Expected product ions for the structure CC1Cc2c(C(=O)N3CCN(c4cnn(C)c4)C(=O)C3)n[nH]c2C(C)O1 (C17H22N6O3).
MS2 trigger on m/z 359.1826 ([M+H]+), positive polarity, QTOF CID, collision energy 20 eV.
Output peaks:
<peaks>
- 112.087 | 3
- 161.072 | 11
- 179.082 | 60
- 181.109 | 15
- 220.108 | 3
- 222.124 | 10
- 244.108 | 3
- 262.119 | 20
- 331.188 | 4
- 341.172 | 21
- 359.183 | 100
</peaks>
Ion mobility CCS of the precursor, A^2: 191.0
